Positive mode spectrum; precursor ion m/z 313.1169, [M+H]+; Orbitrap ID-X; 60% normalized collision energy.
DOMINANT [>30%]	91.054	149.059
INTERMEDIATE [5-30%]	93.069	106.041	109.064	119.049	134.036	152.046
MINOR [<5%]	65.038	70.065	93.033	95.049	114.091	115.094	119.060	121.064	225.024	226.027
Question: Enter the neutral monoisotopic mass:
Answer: 312.1110
Question: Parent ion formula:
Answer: C17H17N2O4+
Question: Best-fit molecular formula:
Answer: C17H16N2O4
Question: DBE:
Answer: 11
Question: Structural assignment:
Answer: COc1c(C)cccc1C(=O)Nc1ccc2c(c1)NC(=O)CO2
